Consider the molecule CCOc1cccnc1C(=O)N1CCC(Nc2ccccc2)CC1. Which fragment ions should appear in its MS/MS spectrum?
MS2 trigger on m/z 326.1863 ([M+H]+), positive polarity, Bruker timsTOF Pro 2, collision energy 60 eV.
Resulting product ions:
#, Ion m/z, intensity
1, 150.0558, 3
2, 132.0449, 6
3, 122.0608, 100
4, 104.0503, 51
5, 94.0658, 20
6, 94.0296, 11
7, 93.0580, 5
8, 78.0342, 52
9, 77.0390, 18
CCS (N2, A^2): 176.4
